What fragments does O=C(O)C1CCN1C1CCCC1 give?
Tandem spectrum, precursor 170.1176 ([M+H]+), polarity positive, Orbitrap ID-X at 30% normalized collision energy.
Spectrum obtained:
56.0492 -> I=1000 / 170.1176 -> I=592 / 102.0547 -> I=495 / 69.0695 -> I=467 /
124.1119 -> I=366 / 98.0962 -> I=82 / 41.0384 -> I=34
